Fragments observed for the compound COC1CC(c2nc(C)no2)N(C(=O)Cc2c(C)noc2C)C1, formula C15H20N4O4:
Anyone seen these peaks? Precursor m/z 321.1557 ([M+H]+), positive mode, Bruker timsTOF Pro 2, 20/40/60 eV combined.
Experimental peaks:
100.076:1.000 <C5H10NO+>|68.050:0.520 <C4H6N+>|321.156:0.346 <C15H21N4O4+>|110.061:0.224 <C6H8NO+>|184.109:0.150 <C8H14N3O2+>|237.124:0.135 <C12H17N2O3+>|83.024:0.022 <C3H3N2O+>
Ion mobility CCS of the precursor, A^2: 177.4
